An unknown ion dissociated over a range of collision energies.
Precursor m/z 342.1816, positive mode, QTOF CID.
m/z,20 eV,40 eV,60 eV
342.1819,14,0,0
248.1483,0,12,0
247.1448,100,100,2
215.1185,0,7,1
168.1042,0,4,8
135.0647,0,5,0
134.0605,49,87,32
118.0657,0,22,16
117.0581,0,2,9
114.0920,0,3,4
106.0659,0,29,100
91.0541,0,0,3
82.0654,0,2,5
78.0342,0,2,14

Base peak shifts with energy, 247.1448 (C14H19N2O2+) first, then 106.0659 (C7H8N+) at the top of the ramp.
adduct: [M+H]+
formula: C19H23N3O3
smiles: COC1CC(COc2cccnc2)N(C(=O)CCc2ccccn2)C1
